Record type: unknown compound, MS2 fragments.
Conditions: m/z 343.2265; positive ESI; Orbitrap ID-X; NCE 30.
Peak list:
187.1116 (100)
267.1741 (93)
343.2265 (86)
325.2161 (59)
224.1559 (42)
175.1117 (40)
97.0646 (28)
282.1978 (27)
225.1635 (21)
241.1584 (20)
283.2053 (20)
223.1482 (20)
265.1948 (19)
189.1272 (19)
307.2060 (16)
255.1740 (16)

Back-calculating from [M+H]+, 343.2265 - 1.0073 yields a neutral mass of 342.2192 Da.
Entry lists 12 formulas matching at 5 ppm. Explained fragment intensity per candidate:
C12H28F2N6O3 +0.4 ppm, 77%
C22H30O3 -0.8 ppm, 97%
C16H31N4O2P +2.2 ppm, 79%
Consensus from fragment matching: C22H30O3 (-0.8 ppm error, RDBE 8).
The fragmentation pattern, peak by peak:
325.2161 C22H29O2+, loss of water (H2O)
282.1978 C20H26O+, loss of C2H5O2
267.1741 C19H23O+, loss of C3H8O2
241.1584 C17H21O+, loss of C5H10O2
225.1635 C17H21+, loss of C5H10O3
224.1559 C17H20+, loss of C5H11O3
187.1116 C13H15O+, loss of C9H16O2
175.1117 C12H15O+, loss of C10H16O2
97.0646 C6H9O+, loss of C16H22O2
Fragment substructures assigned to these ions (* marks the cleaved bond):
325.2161 *C1(C(C)=O)CCC2C3C=C(C)C4=CC(=O)CCC4(C)C3CCC21C
282.1978 *C1(*)CCC2C3C=C(C)C4=CC(=O)CCC4(C)C3CCC21C
267.1741 *CCC1C2C=C(C)C3=CC(=O)CCC3(C)C2CCC1(*)C
241.1584 *C1C2C=C(C)C3=CC(=O)CCC3(C)C2CCC1(*)C
Molecule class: Steroids and steroid derivatives / Pregnane steroids
Everything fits megestrol, C22H30O3, SMILES CC(=O)C1(O)CCC2C3C=C(C)C4=CC(=O)CCC4(C)C3CCC21C.
